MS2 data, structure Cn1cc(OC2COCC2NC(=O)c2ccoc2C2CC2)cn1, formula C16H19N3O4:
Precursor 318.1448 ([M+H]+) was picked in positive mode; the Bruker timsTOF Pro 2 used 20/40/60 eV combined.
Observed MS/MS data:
77.039,38
79.054,30
105.034,7
107.050,55
135.044,100
167.082,3
204.103,5
318.145,11
Ion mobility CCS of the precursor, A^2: 169.7
